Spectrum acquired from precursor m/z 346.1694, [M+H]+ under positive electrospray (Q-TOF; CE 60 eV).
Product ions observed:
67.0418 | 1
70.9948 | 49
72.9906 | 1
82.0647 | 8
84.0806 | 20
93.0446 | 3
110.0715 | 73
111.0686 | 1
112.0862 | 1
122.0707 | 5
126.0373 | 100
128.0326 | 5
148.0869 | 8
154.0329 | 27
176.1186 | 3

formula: C17H23N5OS
diagnostic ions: 84.0806 = tetrahydropyridinium (piperidine type)
smiles: CCc1nc(CC(=O)N2CCC(Nc3ccc(C)nn3)CC2)cs1
